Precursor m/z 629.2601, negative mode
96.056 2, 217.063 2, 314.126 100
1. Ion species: [2M-H]-
2. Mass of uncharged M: 315.1331
3. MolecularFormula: C15H17N5O3
4. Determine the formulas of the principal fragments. 314.126 C15H16N5O3-
5. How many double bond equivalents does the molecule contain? 10
6. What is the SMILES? CC(NC(=O)NCc1cc[nH]n1)c1ccc2c(c1)NC(=O)CO2
7. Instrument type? Bruker timsTOF Pro 2
8. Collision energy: 20 eV
9. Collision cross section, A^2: 229.5
